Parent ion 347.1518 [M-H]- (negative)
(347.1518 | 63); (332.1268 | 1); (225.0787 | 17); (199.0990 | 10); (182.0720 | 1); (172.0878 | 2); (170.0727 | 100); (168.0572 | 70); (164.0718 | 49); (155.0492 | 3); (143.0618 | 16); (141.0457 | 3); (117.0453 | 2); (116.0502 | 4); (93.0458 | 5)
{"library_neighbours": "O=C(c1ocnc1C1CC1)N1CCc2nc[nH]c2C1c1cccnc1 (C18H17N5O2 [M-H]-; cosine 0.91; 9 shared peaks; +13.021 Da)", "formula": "C20H20N4O2", "precursor_ion": "C20H19N4O2-", "fragments": "225.0787 C12H9N4O-, 170.0727 C10H8N3-, 168.0572 C10H6N3-, 164.0718 C9H10NO2-, 143.0618 C9H7N2-", "smiles": "COC(C(=O)N1CCc2nc[nH]c2C1c1cccnc1)c1ccccc1", "instrument": "Bruker timsTOF Pro 2", "collision_energy": "20/40/60 eV combined", "ccs": "182.4"}
